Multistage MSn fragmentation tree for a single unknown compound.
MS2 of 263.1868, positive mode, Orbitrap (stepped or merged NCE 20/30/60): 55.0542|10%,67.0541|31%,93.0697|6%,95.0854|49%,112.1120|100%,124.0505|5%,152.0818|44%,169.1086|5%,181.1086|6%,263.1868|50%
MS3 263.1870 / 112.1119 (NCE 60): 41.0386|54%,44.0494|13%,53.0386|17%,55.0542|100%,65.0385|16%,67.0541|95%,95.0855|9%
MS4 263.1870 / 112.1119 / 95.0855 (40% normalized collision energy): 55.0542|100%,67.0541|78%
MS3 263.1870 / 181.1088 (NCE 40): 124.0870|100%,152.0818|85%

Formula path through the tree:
C14H23N4O+, minus C7H9N3O gives C7H14N+, minus H3N gives C7H11+
C14H23N4O+, minus C6H10 gives C8H13N4O+
adduct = [M+H-H2O]+
formula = C14H24N4O2
smiles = CCc1nn(C)cc1NC(=O)NCC1(O)CCCCC1
